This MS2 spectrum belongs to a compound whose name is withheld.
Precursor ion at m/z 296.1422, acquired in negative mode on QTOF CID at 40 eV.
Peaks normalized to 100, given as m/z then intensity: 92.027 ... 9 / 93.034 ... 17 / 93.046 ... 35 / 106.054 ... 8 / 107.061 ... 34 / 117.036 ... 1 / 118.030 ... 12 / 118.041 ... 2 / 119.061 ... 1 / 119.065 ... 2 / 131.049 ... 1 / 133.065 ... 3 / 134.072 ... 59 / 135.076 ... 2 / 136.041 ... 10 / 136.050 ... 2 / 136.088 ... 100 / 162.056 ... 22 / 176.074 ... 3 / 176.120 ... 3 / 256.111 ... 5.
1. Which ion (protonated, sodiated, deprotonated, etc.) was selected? [M-H]-
2. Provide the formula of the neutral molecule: C17H19N3O2
3. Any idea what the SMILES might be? C=CCOc1ccccc1C(=O)N1CCC(c2ncc[nH]2)C1
